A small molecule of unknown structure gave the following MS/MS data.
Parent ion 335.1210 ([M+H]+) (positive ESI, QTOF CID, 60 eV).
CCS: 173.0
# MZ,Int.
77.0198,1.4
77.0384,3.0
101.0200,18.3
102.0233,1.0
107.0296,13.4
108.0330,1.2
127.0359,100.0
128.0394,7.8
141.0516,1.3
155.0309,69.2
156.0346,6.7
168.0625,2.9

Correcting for [M+H]+, the parent compound comes out at 335.1210 - 1.0073 = 334.1137 Da.
Candidate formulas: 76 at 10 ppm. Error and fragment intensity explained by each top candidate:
C10H16F2N8OS +0.4 ppm, 100%
C14H17F3N2O4 -1.0 ppm, 100%
C17H16F2N2O3 +2.5 ppm, 100%
Product-ion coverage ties C17H16F2N2O3 with C14H17F3N2O4; formula assigned as C17H16F2N2O3 (+2.5 ppm, RDBE 10).
Candidate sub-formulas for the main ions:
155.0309 C8H5F2O+, loss of C9H12N2O2
127.0359 C7H5F2+, loss of C10H12N2O3
107.0296 C7H4F+, loss of C10H13FN2O3
Taken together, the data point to COC(=O)CN(C(=O)c1cc(C)c(F)cc1F)c1cccc(C)n1 (C17H16F2N2O3).
